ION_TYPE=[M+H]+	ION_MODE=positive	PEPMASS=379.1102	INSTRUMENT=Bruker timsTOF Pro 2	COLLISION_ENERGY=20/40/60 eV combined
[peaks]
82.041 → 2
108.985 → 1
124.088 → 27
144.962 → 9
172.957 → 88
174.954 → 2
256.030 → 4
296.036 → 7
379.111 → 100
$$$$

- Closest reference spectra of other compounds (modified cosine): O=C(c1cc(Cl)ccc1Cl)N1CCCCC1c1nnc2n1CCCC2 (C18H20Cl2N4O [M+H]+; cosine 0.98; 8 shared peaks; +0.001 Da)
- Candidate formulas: C24H14F4 (-0.6 ppm), C18H20Cl2N4O (+4.0 ppm), C10H17F3N4O8 (+8.1 ppm), C14H20FN2O7P (+9.8 ppm); 156 CHNOPSFCl formulas within 10 ppm
- Provide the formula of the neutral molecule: C18H20Cl2N4O
- Structural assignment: O=C(c1ccc(Cl)cc1Cl)N1CCCCC1c1nnc2n1CCCC2
- Title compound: 1-(2,4-dichlorobenzoyl)-2-{5H,6H,7H,8H-[1,2,4]triazolo[4,3-a]pyridin-3-yl}piperidine
